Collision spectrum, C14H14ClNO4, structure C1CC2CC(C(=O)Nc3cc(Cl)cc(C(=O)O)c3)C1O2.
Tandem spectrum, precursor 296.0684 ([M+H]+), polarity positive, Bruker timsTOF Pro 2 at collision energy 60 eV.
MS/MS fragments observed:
# Tall, 30-100%
99.000 77.039 [C6H5+] 79.055 [C6H7+] 123.996 [C6H3ClN+]
# Medium, 5-30%
170.001 [C7H5ClNO2+] 154.990 [C7H4ClO2+] 72.985 114.011 126.011 [C6H5ClN+] 81.034 [C5H5O+] 97.065 [C6H9O+] 126.996 [C6H4ClO+] 93.058 [C6H7N+] 106.030 [C6H4NO+]
# Short, 0-5%
90.035 [C6H4N+] 81.070 [C6H9+] 154.006 [C7H5ClNO+] 135.032 [C7H5NO2+] 114.995 151.990 [C7H3ClNO+]
